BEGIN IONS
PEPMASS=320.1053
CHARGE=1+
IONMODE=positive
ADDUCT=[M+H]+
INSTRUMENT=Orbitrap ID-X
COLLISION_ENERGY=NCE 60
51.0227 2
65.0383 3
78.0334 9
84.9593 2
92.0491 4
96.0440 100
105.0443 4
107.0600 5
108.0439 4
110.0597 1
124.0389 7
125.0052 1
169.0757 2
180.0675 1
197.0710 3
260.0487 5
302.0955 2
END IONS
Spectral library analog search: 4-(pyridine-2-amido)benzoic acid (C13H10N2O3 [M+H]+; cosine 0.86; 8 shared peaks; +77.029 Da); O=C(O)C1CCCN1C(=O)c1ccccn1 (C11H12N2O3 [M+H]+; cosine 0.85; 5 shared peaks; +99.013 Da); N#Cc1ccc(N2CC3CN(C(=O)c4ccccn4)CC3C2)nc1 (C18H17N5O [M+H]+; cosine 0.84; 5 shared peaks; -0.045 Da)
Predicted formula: C15H17N3O3S
What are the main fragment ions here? 260.0487 C12H10N3O2S+, 108.0439 C6H6NO+, 105.0443 C6H5N2+, 92.0491 C6H6N+, 78.0334 C5H4N+
Name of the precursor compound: N-{4-[(isopropylamino)sulfonyl]phenyl}-2-pyridinecarboxamide
Give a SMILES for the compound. CC(C)NS(=O)(=O)c1ccc(NC(=O)c2ccccn2)cc1
